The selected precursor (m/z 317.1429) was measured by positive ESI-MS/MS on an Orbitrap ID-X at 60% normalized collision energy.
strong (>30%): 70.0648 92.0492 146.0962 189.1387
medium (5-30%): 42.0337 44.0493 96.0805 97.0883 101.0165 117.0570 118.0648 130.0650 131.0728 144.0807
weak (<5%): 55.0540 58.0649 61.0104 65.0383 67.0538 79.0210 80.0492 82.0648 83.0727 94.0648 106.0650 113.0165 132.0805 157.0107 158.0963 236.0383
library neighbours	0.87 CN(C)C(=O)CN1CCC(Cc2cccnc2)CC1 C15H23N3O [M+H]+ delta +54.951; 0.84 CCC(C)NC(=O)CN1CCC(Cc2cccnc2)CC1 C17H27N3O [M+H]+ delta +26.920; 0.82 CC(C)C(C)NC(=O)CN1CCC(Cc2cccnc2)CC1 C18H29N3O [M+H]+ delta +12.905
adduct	[M+H]+
neutral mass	316.1358
formula	C16H20N4OS
smiles	s1ccnc1NC(=O)CN1CCC(Cc2cccnc2)CC1
